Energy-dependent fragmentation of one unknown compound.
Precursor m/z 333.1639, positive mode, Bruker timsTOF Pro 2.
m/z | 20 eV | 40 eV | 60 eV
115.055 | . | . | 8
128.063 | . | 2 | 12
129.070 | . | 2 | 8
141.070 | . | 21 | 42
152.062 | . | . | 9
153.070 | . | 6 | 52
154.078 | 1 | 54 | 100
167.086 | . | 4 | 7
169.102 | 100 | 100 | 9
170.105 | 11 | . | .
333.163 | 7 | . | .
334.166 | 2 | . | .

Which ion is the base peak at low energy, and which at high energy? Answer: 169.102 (C13H13+) and 154.078 (C12H10+), respectively.
Which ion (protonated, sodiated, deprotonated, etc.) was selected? [M+H]+
Fragmentation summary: 169.102 C13H13+, 154.078 C12H10+, 153.070 C12H9+, 141.070 C11H9+, 128.063 C10H8+
What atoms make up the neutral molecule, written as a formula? C18H24N2O2S
Proposed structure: CCc1ccc2ccccc2c1CN1CCC(S(N)(=O)=O)CC1
